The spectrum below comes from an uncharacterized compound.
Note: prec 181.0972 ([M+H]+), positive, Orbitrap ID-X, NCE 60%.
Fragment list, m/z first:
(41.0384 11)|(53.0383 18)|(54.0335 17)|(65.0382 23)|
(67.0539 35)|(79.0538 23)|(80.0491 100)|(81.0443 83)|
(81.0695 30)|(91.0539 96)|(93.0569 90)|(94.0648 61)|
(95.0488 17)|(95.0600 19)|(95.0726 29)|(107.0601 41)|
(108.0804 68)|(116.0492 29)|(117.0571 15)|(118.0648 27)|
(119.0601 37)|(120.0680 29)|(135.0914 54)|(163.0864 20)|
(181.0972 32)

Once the [M+H]+ adduct is accounted for, M = 181.0972 - 1.0073 = 180.0899 Da.
Nothing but C9H12N2O2 fits inside 5 ppm (+0.3 ppm off, RDBE 5).
What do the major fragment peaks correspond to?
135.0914 C8H11N2+, loss of formic acid (or H2O + CO) (CH2O2)
120.0680 C7H8N2+, loss of C2H5O2
119.0601 C7H7N2+, loss of C2H6O2
118.0648 C8H8N+, loss of CH5NO2
116.0492 C8H6N+, loss of CH7NO2
107.0601 C6H7N2+, loss of C3H6O2
93.0569 C6H7N+, loss of C3H6NO2
81.0443 C4H5N2+, loss of C5H8O2
67.0539 C5H7+, loss of C4H6N2O2
Suggested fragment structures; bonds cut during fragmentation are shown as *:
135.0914 *c1n[nH]c2c1CCCCC2
67.0539 *CCCCC*
All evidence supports C9H12N2O2 with the connectivity O=C(O)c1n[nH]c2c1CCCCC2.
Some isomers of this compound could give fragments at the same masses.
